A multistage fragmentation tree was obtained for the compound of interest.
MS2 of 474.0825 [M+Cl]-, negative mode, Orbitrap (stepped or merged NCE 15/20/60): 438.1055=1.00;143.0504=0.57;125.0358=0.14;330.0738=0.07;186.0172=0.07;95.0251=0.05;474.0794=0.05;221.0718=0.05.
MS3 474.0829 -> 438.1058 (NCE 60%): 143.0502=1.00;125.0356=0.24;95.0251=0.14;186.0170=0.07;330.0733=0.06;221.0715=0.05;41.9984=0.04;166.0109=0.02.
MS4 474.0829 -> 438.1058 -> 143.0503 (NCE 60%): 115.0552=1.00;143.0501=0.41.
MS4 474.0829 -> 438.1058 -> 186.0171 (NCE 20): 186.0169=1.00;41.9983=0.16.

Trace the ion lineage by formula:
C23H16ClF3N3O3- -(ClH)-> C23H15F3N3O3- -(C13H8F3N3O2)-> C10H7O-
C23H16ClF3N3O3- -(ClH)-> C23H15F3N3O3- -(C15H12N2O2)-> C8H3F3NO-
Formula: C23H16F3N3O3
Smiles: O=C(Nc1cccc(C(F)(F)F)c1)c1cccc2cc(Oc3cc(CO)ncn3)ccc12
